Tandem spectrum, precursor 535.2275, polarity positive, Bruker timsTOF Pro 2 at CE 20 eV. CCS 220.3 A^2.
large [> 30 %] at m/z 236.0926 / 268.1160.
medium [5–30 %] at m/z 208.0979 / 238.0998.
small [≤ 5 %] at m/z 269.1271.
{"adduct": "[2M+H]+", "formula": "C13H17NO5", "fragments": "268.1160 C13H18NO5+; 236.0926 C12H14NO4+; 208.0979 C11H14NO3+", "smiles": "c1(C(=O)O)cc(COC)cc(NC(=O)C(C)OC)c1"}
